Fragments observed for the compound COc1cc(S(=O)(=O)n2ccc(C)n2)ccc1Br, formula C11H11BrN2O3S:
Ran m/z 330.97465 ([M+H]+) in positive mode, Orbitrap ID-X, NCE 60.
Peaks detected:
78.04623 [999] [C6H6+];
169.93625 [424] [C6H3BrO+];
182.95546 [240];
172.95985 [235] [C6H6BrO+];
95.04901 [128];
94.04115 [124];
107.01263 [107];
79.01767 [104];
76.03059 [69] [C6H4+];
156.96477 [66] [C6H6Br+];
154.94907 [60] [C6H4Br+];
200.95477 [54];
51.02286 [54];
77.03844 [38] [C6H5+];
75.02277 [37] [C6H3+];
202.97037 [36];
212.96626 [34];
105.04461 [28];
105.03341 [22] [C7H5O+];
52.03068 [21]
